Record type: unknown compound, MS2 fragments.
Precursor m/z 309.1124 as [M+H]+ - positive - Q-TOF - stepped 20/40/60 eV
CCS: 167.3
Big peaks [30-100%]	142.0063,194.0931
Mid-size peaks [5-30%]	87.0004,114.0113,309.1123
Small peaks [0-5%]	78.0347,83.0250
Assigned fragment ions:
194.0931 C9H12N3O2+, 142.0063 C6H5ClNO+, 114.0113 C5H5ClN+, 78.0347 C5H4N+
Empirical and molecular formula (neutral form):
C14H17ClN4O2
Degrees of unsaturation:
8
Compound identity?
1-(4-chloro-1-methyl-1H-pyrrole-2-carbonyl)-3-(3-methyl-1,2,4-oxadiazol-5-yl)piperidine
Best-matching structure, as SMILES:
Cc1noc(C2CCCN(C(=O)c3cc(Cl)cn3C)C2)n1
